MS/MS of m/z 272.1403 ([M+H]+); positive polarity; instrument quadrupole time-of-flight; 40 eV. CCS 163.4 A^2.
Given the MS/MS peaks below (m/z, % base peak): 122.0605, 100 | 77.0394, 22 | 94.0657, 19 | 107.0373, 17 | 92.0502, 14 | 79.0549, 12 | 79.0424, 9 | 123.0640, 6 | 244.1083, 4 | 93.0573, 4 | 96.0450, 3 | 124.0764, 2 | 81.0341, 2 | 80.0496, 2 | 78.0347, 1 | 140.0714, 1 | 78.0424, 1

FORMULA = C15H17N3O2
SMILES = COc1cccc(Cn2cnc(C3CCC3)cc2=O)n1
